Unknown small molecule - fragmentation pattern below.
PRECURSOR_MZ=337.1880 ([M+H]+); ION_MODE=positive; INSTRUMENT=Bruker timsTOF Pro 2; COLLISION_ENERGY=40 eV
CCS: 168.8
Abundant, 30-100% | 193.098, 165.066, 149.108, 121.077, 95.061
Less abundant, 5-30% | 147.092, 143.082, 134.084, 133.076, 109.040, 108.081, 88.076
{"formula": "C16H24N4O4", "name": "3-(2-methoxyethyl)-1-[(2R,3R)-2-(1-methyl-1H-pyrazol-4-yl)oxane-3-carbonyl]imidazolidin-4-one", "smiles": "COCCN1CN(C(=O)C2CCCOC2c2cnn(C)c2)CC1=O"}
